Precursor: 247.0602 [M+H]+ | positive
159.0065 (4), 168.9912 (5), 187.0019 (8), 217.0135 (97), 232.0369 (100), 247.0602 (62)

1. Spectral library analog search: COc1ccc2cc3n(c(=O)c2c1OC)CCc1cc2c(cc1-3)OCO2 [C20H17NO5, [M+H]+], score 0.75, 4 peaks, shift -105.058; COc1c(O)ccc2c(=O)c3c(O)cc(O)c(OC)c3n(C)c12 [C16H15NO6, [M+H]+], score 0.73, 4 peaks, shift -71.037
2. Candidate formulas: C13H10O5 (+0.4 ppm), C14H14S2 (-3.1 ppm), C8H13F3O3S (-3.4 ppm), C8H11ClN4O3 (+3.9 ppm), C7H11N4O4P (+4.6 ppm); 13 CHNOPSFCl formulas within 5 ppm
3. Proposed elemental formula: C13H10O5
4. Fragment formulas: 232.0369 C12H8O5+, 217.0135 C11H5O5+, 187.0019 C10H3O4+
5. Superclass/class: Furanocoumarins
6. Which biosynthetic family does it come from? Shikimates and Phenylpropanoids; Coumarins; Furocoumarins
7. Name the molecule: Isopimpinellin
8. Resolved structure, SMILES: COc1c2ccoc2c(OC)c2oc(=O)ccc12
9. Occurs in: Apium graveolens, Toddalia asiatica and 78 more
10. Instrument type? Orbitrap ID-X
11. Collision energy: NCE 30
